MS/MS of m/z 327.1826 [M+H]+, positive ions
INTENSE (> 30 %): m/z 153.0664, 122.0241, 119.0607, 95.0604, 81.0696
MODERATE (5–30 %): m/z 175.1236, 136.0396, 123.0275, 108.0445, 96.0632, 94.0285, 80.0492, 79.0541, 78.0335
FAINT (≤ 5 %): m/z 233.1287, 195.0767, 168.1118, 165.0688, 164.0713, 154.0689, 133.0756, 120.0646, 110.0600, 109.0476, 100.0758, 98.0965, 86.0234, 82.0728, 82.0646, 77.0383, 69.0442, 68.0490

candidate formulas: C18H22N4O2 (+3.2 ppm), C15H26N4O2S (-7.1 ppm), C11H19FN10O (+7.9 ppm); 32 CHNOPSFCl formulas within 10 ppm
formula: C18H22N4O2
fragments: 153.0664 C7H9N2O2+, 122.0241 C6H4NO2+, 119.0607 C7H7N2+, 95.0604 C5H7N2+, 81.0696 C6H9+
smiles: O=C(NC1CCC(Nc2ccccn2)CC1)c1cc(C2CC2)no1
instrument: Bruker timsTOF Pro 2
collision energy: 40 eV
ccs: 187.1
